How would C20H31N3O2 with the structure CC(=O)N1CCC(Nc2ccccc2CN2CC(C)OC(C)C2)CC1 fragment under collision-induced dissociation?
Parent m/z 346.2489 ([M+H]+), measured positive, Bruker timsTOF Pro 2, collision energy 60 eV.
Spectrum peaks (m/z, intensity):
strong (>30%): 130.066 [C9H8N+] 131.074 [C9H9N+] 144.082 [C10H10N+] 146.097 [C10H12N+] 156.081 [C11H10N+] 157.089 [C11H11N+] 172.113 [C12H14N+]
medium (5-30%): 91.055 [C7H7+] 106.066 [C7H8N+] 117.058 [C8H7N+] 117.071 [C9H9+] 118.066 [C8H8N+] 129.070 [C10H9+] 142.066 [C10H8N+] 143.073 [C10H9N+] 170.097 [C12H12N+]
